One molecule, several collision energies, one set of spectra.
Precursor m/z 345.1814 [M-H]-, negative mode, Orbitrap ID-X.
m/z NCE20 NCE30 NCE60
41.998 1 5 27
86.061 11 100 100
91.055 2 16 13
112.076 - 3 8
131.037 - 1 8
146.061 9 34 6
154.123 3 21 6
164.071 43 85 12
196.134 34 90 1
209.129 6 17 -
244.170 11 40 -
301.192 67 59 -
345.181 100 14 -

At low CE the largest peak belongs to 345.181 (C19H25N2O4-); by high CE, 86.061 (C4H8NO-) is largest.
Annotate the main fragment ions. 301.192 C18H25N2O2-, 209.129 C11H17N2O2-, 196.134 C11H18NO2-, 164.071 C9H10NO2-, 154.123 C9H16NO-, 146.061 C9H8NO-, 91.055 C7H7-, 86.061 C4H8NO-. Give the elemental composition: C19H26N2O4. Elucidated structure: CC(C)C(=O)N1CCC(C(=O)N(CC(=O)O)Cc2ccccc2)CC1.
